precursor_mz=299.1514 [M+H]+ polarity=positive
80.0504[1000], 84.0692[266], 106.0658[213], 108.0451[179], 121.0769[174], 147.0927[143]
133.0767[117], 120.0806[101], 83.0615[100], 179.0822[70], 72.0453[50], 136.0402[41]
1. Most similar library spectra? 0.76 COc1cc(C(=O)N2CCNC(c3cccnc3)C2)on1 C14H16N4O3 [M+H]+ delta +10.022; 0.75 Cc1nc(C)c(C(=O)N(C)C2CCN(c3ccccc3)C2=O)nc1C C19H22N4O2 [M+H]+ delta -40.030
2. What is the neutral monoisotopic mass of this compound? 298.1430
3. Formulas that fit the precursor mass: C15H23ClN2O2 (-2.3 ppm), C16H18N4O2 (+3.8 ppm), C8H23ClN8S (-4.6 ppm), C16H26OS2 (+5.4 ppm), C21H18N2 (-9.6 ppm); 29 CHNOPSFCl formulas within 10 ppm
4. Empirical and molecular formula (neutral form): C16H18N4O2
5. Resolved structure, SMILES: O=C(c1cc(C2CC2)no1)N1CCNC(c2ccncc2)C1
6. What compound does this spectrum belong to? 1-(3-cyclopropyl-1,2-oxazole-5-carbonyl)-3-(pyridin-4-yl)piperazine
7. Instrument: Bruker timsTOF Pro 2
8. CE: 40 eV
9. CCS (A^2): 175.8
